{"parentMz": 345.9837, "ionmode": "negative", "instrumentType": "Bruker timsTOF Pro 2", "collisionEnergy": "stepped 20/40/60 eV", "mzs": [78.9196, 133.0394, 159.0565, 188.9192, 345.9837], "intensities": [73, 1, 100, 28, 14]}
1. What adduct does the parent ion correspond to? [M-H]-
2. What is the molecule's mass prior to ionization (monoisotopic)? 346.9906
3. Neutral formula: C14H10BrN3O3
4. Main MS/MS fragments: 78.9196 Br-
5. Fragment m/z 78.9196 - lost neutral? C14H9N3O3
6. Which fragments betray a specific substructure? 78.9196 = bromide
7. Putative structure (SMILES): CC(=O)Nc1ccccc1-c1noc(-c2coc(Br)c2)n1
